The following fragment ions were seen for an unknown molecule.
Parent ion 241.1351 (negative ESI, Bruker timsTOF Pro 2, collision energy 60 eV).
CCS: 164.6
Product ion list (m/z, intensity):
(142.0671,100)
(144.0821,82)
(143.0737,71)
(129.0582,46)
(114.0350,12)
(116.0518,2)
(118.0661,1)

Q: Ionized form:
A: [M-H]-
Q: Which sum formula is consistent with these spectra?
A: C15H18N2O
Q: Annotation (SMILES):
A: Cc1ccc2[nH]c(C(=O)NCC3CC3)cc2c1C
